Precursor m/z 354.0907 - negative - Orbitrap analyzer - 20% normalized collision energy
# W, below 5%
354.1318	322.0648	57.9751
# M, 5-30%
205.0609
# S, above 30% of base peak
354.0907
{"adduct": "[M-H]-", "neutral_mass": "355.0991", "formula": "C18H17N3O3S", "rdbe": "12", "smiles": "c1ccc(OC)c(C(=O)Nc2nnc(-c3ccccc3C)s2)c1OC", "name": "2,6-dimethoxy-N-[5-(2-methylphenyl)-1,3,4-thiadiazol-2-yl]benzamide"}
